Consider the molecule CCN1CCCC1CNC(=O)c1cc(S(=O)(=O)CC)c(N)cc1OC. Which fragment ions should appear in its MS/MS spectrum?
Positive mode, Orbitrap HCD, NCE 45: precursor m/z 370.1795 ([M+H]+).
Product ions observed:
242.048 100
214.017 6
196.006 11
112.112 25
